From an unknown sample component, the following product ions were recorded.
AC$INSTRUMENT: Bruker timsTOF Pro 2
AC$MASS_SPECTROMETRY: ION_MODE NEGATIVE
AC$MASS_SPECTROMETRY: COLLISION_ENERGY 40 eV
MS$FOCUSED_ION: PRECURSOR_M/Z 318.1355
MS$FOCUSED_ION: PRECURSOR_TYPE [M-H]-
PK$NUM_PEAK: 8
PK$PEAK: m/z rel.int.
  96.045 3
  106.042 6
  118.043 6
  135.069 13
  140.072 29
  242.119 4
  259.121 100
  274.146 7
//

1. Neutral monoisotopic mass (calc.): 319.1420
2. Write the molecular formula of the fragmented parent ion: C17H20NO5-
3. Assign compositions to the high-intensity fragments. 274.146 C16H20NO3-, 259.121 C15H17NO3-, 242.119 C15H16NO2-, 140.072 C7H10NO2-, 135.069 C8H9NO-, 118.043 C8H6O-, 106.042 C7H6O-
4. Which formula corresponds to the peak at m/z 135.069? C8H9NO-
5. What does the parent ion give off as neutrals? CO2 (carbon dioxide) to 274.146
6. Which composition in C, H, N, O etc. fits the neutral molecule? C17H21NO5
7. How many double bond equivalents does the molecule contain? 8
8. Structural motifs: carboxylic acid; amide; methoxy; benzene ring
9. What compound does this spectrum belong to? 3-methoxy-4-[2-({7-oxabicyclo[2.2.1]heptan-2-yl}formamido)ethyl]benzoic acid
10. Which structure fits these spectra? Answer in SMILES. COc1cc(C(=O)O)ccc1CCNC(=O)C1CC2CCC1O2
